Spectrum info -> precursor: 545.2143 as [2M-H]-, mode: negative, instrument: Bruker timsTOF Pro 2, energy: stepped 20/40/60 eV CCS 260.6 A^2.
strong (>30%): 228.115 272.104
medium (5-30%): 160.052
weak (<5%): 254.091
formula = C14H15N3O3
rdbe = 9
smiles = O=C(O)C1CCN(c2nc3ccccc3c(=O)[nH]2)CC1
name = 1-(4-oxo-3,4-dihydroquinazolin-2-yl)piperidine-4-carboxylic acid
